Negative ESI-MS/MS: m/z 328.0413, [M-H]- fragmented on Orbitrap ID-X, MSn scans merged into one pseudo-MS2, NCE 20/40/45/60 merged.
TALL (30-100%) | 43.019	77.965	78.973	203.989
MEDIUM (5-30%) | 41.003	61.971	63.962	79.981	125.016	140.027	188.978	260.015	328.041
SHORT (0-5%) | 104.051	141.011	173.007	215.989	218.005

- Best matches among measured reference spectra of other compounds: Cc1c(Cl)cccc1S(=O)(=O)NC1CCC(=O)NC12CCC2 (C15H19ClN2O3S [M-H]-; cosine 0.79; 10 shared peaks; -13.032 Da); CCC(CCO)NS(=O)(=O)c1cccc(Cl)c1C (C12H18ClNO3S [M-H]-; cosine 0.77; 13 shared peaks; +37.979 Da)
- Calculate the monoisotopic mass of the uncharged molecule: 329.0489
- Proposed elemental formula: C14H16ClNO4S
- What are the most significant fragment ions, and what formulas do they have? 203.989 C7H7ClNO2S-; 78.973 HNO2S-; 77.965 NO2S-
- Inferred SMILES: Cc1c(Cl)cccc1S(=O)(=O)NCCC(O)c1ccco1
